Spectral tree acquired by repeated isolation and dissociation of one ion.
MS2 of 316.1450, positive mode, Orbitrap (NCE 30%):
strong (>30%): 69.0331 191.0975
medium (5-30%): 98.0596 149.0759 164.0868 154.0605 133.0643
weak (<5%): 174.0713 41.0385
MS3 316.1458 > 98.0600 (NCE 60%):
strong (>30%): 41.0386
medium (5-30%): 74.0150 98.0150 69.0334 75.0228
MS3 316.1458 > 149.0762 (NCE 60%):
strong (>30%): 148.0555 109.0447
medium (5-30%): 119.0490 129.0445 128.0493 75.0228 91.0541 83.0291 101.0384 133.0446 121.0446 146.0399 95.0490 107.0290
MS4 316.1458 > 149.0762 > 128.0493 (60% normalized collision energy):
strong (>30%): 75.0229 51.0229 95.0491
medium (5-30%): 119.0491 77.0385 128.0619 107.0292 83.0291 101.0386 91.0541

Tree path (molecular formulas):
C17H19FN3O2+ -(C12H11FN2O)-> C5H8NO+
C17H19FN3O2+ -(C7H9N3O2)-> C10H10F+
adduct	[M+H]+
formula	C17H18FN3O2
smiles	Cc1ccc(F)cc1C1(c2noc(CNC(=O)C3CC3)n2)CC1
